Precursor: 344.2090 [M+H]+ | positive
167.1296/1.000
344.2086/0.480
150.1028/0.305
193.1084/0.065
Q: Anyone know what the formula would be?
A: C18H25N5O2
Q: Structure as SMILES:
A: CCc1nc2n(n1)CCCC2NC(=O)NCCOc1ccccc1C
Q: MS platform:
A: Bruker timsTOF Pro 2
Q: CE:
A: 20 eV
Q: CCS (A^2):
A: 179.1
